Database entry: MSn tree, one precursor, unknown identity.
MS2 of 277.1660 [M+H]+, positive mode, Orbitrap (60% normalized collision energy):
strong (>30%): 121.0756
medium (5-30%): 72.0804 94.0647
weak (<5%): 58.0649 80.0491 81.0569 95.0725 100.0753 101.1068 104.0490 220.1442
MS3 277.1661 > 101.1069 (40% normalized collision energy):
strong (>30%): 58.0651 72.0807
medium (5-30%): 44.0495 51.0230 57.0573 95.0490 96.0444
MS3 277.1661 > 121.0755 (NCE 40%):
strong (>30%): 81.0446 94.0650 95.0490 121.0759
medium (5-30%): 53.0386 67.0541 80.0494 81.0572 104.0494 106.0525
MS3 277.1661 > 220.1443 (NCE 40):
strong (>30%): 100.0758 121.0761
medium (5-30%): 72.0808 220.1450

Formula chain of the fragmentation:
C14H21N4O2+ -(C9H8N2O2)-> C5H13N2+
C14H21N4O2+ -(C7H12N2O2)-> C7H9N2+
C14H21N4O2+ -(C2H3NO)-> C12H18N3O+
{"formula": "C14H20N4O2", "smiles": "CC1CN(C(=O)C2CCCc3[nH]ncc32)CC(=O)N1C"}
